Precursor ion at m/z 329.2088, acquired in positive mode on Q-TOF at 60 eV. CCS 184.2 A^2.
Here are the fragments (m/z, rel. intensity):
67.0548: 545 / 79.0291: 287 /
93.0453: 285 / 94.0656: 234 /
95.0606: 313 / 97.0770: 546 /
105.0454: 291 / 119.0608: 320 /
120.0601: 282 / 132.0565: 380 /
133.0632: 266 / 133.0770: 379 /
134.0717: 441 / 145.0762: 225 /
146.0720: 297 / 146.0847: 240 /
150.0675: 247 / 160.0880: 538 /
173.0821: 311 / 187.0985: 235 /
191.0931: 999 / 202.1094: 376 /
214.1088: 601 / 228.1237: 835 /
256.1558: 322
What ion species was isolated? [M+H]+
Give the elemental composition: C17H24N6O
Propose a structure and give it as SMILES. C1CCN(c2ccc(-n3nc(C)cc3C)nn2)CC1C(=O)NCC
